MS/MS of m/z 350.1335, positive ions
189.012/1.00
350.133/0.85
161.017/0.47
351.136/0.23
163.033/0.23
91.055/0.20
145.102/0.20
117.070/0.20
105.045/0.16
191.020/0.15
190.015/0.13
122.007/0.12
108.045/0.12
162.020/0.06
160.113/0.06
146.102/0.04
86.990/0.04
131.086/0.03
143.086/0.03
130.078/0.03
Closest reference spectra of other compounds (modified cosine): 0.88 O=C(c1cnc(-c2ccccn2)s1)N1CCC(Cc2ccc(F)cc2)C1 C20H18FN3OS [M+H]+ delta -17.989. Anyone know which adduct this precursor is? [M+H]+. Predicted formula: C20H19N3OS. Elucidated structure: O=C(c1cnc(-c2ccccn2)s1)N1CCC(c2ccccc2)CC1. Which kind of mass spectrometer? Bruker timsTOF Pro 2. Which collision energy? 40 eV. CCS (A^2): 191.8.
